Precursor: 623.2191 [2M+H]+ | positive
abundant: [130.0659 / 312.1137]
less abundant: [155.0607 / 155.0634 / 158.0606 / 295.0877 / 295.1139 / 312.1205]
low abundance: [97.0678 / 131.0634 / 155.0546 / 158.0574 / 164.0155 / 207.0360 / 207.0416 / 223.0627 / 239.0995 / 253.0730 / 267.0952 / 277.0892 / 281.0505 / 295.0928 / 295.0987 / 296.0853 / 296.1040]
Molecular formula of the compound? C17H14FN3O2
Ion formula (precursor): C34H29F2N6O4+
SMILES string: NC(=O)c1cc(NC(=O)Cc2c[nH]c3ccccc23)ccc1F
Which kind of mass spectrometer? Bruker timsTOF Pro 2
Which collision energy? stepped 20/40/60 eV
Collision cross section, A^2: 235.0
